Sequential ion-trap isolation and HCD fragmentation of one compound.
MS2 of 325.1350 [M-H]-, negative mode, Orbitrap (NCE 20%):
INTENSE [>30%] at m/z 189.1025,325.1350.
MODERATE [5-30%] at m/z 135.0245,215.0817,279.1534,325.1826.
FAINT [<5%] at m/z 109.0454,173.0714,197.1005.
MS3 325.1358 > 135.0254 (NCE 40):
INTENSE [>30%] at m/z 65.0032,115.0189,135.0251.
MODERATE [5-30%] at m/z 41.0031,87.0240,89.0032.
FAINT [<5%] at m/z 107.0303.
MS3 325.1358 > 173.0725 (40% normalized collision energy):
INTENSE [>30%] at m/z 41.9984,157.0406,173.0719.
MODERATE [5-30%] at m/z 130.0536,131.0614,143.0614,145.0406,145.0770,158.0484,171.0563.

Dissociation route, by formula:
C19H18FN2O2- -(C11H14N2O)-> C8H4FO-
C19H18FN2O2- -(C9H9FO)-> C10H9N2O-
Q: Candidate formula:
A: C19H19FN2O2
Q: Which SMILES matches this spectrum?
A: CC(=O)Nc1cccc2c1CCCN2C(=O)Cc1cccc(F)c1
